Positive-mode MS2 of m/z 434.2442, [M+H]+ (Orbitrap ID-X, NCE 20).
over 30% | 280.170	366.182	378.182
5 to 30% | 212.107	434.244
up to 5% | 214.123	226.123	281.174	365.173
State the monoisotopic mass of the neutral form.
433.2365
Ion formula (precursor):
C26H32N3O3+
Suggest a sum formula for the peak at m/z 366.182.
C21H24N3O3+
Neutral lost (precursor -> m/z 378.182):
C4H8
Provide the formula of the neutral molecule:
C26H31N3O3
Sum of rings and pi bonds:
13
Anyone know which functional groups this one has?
lactam; benzene ring; indole; piperazine; pyrrolidine
Proposed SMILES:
C(=C)C(C)(C)c1[nH]c2cc3c(cc2c1CC1NC(=O)C2CCCN2C1=O)C=CC(C)(C)O3
What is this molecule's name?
Asperversiamide F
